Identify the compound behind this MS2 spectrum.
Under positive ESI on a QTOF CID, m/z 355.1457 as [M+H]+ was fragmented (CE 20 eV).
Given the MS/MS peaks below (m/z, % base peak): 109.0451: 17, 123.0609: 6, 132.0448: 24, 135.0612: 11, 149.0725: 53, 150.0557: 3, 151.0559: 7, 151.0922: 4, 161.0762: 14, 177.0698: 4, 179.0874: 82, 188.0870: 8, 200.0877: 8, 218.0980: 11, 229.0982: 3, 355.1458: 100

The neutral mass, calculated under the [M+H]+ assumption, is 355.1457 - 1.0073 = 354.1384 Da.
Elemental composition C20H19FN2O3 (+1.3 ppm, RDBE 12), picked from 76 formulas within 10 ppm.
Top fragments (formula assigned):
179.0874 C11H12FO+, loss of C9H8N2O2
161.0762 C11H10F+, loss of C9H10N2O3
151.0922 C10H12F+, loss of C10H8N2O3
151.0559 C9H8FO+, loss of C11H12N2O2
135.0612 C9H8F+, loss of C11H12N2O3
123.0609 C8H8F+, loss of C12H12N2O3
109.0451 C7H6F+, loss of C13H14N2O3; fluorobenzyl
The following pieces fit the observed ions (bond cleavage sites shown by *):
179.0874 *C1(c2ccc(F)cc2)CCOCC1
Result: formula C20H19FN2O3, SMILES c1cc(C2(c3nc(COc4ccccc4)no3)CCOCC2)ccc1F
